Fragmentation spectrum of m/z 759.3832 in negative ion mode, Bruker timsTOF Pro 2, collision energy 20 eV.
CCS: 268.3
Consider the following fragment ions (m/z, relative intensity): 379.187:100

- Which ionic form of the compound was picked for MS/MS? [2M-H]-
- Neutral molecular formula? C19H28N2O6
- Fragment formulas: 379.187 C19H27N2O6-
- Rings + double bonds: 7
